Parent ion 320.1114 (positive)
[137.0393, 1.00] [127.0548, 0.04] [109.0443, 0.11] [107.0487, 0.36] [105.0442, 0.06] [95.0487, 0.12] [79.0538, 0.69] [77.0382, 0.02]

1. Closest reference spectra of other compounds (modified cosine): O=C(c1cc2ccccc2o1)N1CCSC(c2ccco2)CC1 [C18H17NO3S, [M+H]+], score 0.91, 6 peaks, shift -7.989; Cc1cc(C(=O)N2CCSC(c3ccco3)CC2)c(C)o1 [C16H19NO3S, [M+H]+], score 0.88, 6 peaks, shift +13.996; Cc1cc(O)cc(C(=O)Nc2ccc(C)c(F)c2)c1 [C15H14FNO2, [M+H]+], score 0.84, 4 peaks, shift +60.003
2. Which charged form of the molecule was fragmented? [M+H]+
3. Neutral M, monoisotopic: 319.1042
4. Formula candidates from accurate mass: C17H18FNO2S (-0.3 ppm), C10H18N5O5P (-1.4 ppm), C9H22FN3O4S2 (+1.7 ppm), C12H13N7O4 (+3.8 ppm), C16H17NO6 (-4.6 ppm); 26 CHNOPSFCl formulas within 5 ppm
5. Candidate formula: C17H18FNO2S
6. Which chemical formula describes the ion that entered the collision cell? C17H19FNO2S+
7. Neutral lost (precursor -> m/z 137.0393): C9H13NOS
8. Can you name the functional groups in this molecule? amide; thioether; benzene ring; furan; aryl fluoride
9. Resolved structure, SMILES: Cc1ccc(C(=O)N2CCSC(c3ccco3)CC2)cc1F
10. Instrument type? Orbitrap ID-X
11. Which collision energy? NCE 60
